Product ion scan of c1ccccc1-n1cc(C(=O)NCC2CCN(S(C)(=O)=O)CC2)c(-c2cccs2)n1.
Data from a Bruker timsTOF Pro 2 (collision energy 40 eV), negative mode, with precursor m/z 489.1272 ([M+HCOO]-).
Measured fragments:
443.122(9.9)
365.142(2.7)
226.062(2.6)
225.050(100.0)
217.065(7.5)
189.070(9.2)
174.060(9.8)
78.986(4.0)
CCS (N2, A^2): 219.6
